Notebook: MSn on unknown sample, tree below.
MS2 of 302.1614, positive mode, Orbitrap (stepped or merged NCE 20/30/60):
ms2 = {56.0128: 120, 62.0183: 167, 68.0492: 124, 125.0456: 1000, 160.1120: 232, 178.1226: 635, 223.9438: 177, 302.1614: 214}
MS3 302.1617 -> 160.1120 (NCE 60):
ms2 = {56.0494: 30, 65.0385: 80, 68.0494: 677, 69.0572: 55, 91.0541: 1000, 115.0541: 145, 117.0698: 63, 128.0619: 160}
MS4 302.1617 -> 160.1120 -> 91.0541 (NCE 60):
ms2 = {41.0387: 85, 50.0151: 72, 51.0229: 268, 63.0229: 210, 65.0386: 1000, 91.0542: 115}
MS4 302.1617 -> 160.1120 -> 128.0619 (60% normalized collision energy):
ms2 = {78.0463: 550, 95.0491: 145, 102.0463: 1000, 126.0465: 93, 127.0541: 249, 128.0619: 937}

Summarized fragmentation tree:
C15H20N5O2+ -(C4H6N4O2)-> C11H14N+ -(C4H7N)-> C7H7+
C15H20N5O2+ -(C4H6N4O2)-> C11H14N+ -(CH6N)-> C10H8+
ADDUCT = [M+H]+
FORMULA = C15H19N5O2
SMILES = Cn1nncc1NC(=O)N1CC(O)C(Cc2ccccc2)C1
NAME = rac-(3R,4S)-3-benzyl-4-hydroxy-N-(1-methyl-1H-1,2,3-triazol-5-yl)pyrrolidine-1-carboxamide
